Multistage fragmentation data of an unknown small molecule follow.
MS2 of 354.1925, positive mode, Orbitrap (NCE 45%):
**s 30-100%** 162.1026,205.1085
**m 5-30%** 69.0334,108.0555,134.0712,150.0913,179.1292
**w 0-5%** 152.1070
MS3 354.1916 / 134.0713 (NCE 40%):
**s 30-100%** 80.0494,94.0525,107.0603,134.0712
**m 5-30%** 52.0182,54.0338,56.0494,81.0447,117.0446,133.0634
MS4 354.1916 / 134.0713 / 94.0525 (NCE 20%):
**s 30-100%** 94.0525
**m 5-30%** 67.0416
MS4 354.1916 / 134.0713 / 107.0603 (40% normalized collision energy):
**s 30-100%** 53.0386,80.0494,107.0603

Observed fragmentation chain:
C19H24N5O2+, minus C12H16N2O2 gives C7H8N3+, minus C2H2N gives C5H6N2+
C19H24N5O2+, minus C12H16N2O2 gives C7H8N3+, minus CHN gives C6H7N2+
Which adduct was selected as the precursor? [M+H]+
Q: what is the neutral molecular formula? C19H23N5O2
Structure, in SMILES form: O=C(NC1CCCN(c2cccnn2)C1)C1CCOC1c1cccnc1
